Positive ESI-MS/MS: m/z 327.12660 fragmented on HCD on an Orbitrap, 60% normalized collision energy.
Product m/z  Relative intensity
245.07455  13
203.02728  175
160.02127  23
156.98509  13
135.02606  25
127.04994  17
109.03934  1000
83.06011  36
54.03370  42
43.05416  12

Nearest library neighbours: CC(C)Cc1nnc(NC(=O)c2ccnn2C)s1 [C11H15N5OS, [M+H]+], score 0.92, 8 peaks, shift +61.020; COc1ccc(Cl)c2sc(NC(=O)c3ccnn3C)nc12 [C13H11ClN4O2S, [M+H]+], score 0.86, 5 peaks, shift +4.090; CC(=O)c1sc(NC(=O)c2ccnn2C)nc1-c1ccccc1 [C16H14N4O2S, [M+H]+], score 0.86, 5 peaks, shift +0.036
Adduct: [M+H]+
Molecule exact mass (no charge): 326.1201
Anyone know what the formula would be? C17H18N4OS
Product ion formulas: 203.02728 C10H7N2OS+, 109.03934 C5H5N2O+, 83.06011 C4H7N2+
Compound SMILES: CC(C)c1ccc(-c2csc(NC(=O)c3ccnn3C)n2)cc1
